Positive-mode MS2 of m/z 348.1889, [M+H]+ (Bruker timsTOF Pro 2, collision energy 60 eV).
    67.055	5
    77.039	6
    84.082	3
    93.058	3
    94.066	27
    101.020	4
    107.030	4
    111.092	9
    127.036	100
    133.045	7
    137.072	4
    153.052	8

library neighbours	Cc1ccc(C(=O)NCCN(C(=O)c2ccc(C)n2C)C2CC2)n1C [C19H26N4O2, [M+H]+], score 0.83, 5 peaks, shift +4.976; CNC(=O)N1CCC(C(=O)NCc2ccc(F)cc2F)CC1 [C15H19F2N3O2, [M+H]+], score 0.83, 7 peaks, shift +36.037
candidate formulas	C11H25ClF3N7 (+1.2 ppm), C19H23F2N3O (+2.0 ppm), C18H28ClF2NO (-3.2 ppm), C14H23F6N3 (+5.8 ppm); 35 CHNOPSFCl formulas within 10 ppm
formula	C19H23F2N3O
fragments	153.052 C9H7F2+, 137.072 C7H9N2O+, 127.036 C7H5F2+, 111.092 C6H11N2+, 67.055 C5H7+
smiles	C1CN(C(=O)NCC2(c3c(F)cccc3F)CCCC2)CCC1C#N
